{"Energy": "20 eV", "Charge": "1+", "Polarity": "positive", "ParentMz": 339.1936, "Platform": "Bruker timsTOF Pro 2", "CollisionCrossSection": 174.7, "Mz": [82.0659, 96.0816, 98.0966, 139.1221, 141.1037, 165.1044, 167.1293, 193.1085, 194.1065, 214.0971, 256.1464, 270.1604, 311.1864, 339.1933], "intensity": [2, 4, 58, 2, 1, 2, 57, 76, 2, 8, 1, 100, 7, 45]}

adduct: [M+H]+
formula: C18H22N6O
smiles: N#Cc1cccc(CCNC(=O)N2CCCC(Cn3ccnn3)C2)c1
